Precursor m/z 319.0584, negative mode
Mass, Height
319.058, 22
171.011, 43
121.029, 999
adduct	[M+Cl]-
candidate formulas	C14H15ClF2N2 (-0.6 ppm), C8H17ClN4O5 (+0.9 ppm), C13H16O7 (-2.1 ppm), C14H17FO3S (+2.7 ppm), C8H13N8O2P (-3.2 ppm); 17 CHNOPSFCl formulas within 5 ppm
formula	C13H16O7
fragments	121.029 C7H5O2-
smiles	O=Cc1ccc(OC2OC(CO)C(O)C(O)C2O)cc1
name	Helicide
instrument	Orbitrap ID-X
collision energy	NCE 20
